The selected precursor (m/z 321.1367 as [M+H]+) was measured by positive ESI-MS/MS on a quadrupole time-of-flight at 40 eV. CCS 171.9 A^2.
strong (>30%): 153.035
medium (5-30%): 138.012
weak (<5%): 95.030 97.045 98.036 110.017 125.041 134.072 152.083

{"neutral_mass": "320.1285", "formula": "C15H17FN4O3", "fragments": "153.035 C8H6FO2+", "rdbe": "9", "groups": "amide, methoxy, benzene ring, aryl fluoride", "smiles": "COc1cccc(F)c1C(=O)NCC1CCC(c2ncn[nH]2)O1"}
